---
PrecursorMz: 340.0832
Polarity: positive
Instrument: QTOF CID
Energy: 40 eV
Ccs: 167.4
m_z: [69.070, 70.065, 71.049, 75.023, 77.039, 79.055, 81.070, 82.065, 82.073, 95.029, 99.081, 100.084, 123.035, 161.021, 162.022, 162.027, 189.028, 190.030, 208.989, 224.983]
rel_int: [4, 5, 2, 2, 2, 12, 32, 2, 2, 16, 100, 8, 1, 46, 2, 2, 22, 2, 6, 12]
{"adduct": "[M+H]+", "formula": "C13H16F3NO4S", "smiles": "CC(NS(=O)(=O)c1cccc(OC(F)(F)F)c1)C1CCCO1"}
